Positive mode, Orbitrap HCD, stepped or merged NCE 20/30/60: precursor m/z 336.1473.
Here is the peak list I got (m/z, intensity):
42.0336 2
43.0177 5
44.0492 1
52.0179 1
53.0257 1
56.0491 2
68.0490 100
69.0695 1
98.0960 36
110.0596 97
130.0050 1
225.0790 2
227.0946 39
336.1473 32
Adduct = [M+H]+
Formula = C17H22ClN3O2
Smiles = Cc1noc(C)c1CN1CCC(COc2ccncc2Cl)CC1
